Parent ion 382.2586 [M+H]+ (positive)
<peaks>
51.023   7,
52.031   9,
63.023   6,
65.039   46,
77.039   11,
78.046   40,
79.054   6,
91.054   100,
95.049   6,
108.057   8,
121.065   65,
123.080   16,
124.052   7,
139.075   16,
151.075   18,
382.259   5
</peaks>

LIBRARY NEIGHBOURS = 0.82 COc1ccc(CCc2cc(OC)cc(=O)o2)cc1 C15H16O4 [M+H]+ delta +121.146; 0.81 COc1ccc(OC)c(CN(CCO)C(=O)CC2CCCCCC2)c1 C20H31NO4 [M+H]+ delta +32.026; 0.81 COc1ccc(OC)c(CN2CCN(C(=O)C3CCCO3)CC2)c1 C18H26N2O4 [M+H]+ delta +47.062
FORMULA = C21H35NO5
RDBE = 5
SMILES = COc1ccc(OC)c(COCC(O)CN2C(C)(C)CC(O)CC2(C)C)c1
INSTRUMENT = Orbitrap ID-X, MSn scans merged into one pseudo-MS2
COLLISION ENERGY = merged NCE 20/40/45/60
